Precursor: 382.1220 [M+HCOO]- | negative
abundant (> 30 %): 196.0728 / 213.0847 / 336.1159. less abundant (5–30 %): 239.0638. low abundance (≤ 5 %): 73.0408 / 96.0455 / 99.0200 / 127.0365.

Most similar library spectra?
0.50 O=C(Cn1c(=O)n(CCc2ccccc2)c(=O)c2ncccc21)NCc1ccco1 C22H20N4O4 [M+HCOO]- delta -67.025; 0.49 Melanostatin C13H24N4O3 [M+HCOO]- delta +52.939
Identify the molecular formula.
C16H17F2N3O3
Structure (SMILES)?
Fc1cc(F)cc(CCNC(=O)CNC(=O)NCc2ccco2)c1
Name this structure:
N-[2-(3,5-difluorophenyl)ethyl]-2-({[(furan-2-yl)methyl]carbamoyl}amino)acetamide
Which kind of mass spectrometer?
Bruker timsTOF Pro 2
Which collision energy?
20 eV
CCS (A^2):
188.6
